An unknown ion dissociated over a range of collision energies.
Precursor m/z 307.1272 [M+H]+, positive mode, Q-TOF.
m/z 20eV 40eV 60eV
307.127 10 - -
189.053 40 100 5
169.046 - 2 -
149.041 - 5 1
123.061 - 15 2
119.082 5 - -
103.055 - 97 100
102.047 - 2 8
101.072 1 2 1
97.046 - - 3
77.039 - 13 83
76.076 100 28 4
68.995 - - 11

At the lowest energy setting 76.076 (C3H10NO+) is the base peak; at the highest, 103.055 (C8H7+) is.
Fragments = 189.053 C9H8F3O+; 103.055 C8H7+; 77.039 C6H5+; 76.076 C3H10NO+; 68.995 CF3+
Formula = C13H17F3N2O3
Name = 3-(2-hydroxyethyl)-3-methyl-1-[(1S)-1-[4-(trifluoromethoxy)phenyl]ethyl]urea
Smiles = CC(NC(=O)N(C)CCO)c1ccc(OC(F)(F)F)cc1
